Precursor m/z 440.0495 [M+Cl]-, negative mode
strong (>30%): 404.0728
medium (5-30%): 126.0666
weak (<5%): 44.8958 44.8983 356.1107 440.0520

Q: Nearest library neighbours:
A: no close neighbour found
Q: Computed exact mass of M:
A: 405.0800
Q: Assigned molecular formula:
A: C17H20BrN5O2
Q: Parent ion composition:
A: C17H20BrClN5O2-
Q: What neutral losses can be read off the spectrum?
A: ClH (hydrogen chloride) to 404.0728
Q: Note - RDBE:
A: 10
Q: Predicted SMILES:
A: CC(C)(NC(=O)c1cc2ccc(Br)cc2[nH]1)c1noc(CN(C)C)n1
Q: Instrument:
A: Orbitrap ID-X
Q: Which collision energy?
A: 15% (normalized)
